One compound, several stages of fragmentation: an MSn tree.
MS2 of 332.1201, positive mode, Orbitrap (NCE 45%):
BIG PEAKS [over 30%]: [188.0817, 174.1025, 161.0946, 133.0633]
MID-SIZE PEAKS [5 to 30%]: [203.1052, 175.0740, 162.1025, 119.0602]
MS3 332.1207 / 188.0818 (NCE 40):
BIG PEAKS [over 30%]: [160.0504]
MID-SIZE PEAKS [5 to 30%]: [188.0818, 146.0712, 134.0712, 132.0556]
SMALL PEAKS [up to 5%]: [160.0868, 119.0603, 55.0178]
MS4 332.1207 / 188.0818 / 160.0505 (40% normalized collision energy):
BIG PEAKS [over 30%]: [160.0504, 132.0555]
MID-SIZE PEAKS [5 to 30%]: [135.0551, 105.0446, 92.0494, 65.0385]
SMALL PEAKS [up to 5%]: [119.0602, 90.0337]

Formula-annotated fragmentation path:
C17H16F2N3O2+, minus C7H6F2O gives C10H10N3O+, minus C2H4 gives C8H6N3O+
Ionized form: [M+H]+
Formula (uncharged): C17H15F2N3O2
Proposed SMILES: c1cc(F)cc(F)c1OCC(=O)Nc1nc2ccccc2n1CC
